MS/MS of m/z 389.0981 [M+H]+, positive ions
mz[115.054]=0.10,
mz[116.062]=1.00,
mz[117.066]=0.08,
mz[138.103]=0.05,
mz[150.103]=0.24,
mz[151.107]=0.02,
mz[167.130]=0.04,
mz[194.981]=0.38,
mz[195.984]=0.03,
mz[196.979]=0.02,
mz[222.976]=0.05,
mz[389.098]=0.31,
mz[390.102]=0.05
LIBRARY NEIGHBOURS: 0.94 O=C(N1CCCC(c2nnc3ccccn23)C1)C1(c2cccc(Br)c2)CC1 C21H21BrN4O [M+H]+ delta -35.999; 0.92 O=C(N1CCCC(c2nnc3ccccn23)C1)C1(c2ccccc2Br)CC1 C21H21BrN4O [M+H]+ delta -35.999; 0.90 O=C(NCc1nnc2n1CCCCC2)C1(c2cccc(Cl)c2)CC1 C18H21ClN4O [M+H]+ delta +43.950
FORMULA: C18H21BrN4O
SMILES: O=C(NCc1nnc2n1CCCCC2)C1(c2ccccc2Br)CC1
NAME: 1-(2-bromophenyl)-N-({5H,6H,7H,8H,9H-[1,2,4]triazolo[4,3-a]azepin-3-yl}methyl)cyclopropane-1-carboxamide
INSTRUMENT: Bruker timsTOF Pro 2
COLLISION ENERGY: 40 eV
CCS: 181.6
